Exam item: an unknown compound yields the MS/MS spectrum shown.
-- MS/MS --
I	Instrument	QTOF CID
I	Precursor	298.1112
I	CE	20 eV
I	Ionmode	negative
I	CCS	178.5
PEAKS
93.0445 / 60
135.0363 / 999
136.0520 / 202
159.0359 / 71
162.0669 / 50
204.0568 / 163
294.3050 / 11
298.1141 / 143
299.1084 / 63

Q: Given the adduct [M-H]-, what is the neutral mass? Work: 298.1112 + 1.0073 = 299.1185 Da.
29 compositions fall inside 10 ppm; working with C15H14FN5O (+0.8 ppm; RDBE 11).
Identify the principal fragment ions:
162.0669 C8H8N3O-, loss of C7H5FN2
159.0359 C9H4FN2-, loss of C6H9N3O
136.0520 C6H6N3O-, loss of C9H7FN2
135.0363 C7H4FN2-, loss of C8H9N3O
93.0445 C5H5N2-, loss of C10H8FN3O
Fragment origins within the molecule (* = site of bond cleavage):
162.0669 *CCN(CC*)C(=O)c1cc[nH]n1
135.0363 *N(*)c1cccc(F)c1C#N
Final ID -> N#Cc1c(F)cccc1N1CCN(C(=O)c2cc[nH]n2)CC1 | C15H14FN5O
